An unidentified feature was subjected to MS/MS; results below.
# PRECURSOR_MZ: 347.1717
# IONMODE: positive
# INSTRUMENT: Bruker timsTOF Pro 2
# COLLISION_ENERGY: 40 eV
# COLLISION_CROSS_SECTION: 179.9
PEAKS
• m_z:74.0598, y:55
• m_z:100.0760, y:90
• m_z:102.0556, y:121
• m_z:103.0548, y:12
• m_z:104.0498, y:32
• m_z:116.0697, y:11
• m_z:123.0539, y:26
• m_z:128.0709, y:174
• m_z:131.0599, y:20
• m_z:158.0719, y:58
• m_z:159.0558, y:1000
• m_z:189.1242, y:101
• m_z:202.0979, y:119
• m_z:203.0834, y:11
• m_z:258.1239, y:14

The [M+H]+ assignment implies a neutral mass of 347.1717 - 1.0073 = 346.1644 Da.
Formula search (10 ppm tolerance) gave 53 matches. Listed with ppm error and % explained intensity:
C17H22N4O4 +0.9 ppm, 100%
C18H18N8 -2.9 ppm, 83%
C15H19FN8O -6.2 ppm, 100%
Rather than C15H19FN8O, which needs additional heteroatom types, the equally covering C17H22N4O4 is selected (+0.9 ppm, RDBE 9).
Fragment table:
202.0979 C11H12N3O+, loss of C6H11NO3
189.1242 C8H17N2O3+, loss of C9H6N2O
159.0558 C9H7N2O+, loss of C8H16N2O3
128.0709 C6H10NO2+, loss of C11H13N3O2
102.0556 C4H8NO2+, loss of C13H15N3O2
Substructure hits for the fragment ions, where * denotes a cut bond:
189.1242 *N1CCOC(CN(C)CC(=O)O)C1
159.0558 *C(=O)c1n[nH]c2ccc(C)cc12
102.0556 *CN(C)CC(=O)O
Output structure n1[nH]c2ccc(C)cc2c1C(=O)N1CCOC(CN(C)CC(=O)O)C1, formula C17H22N4O4.
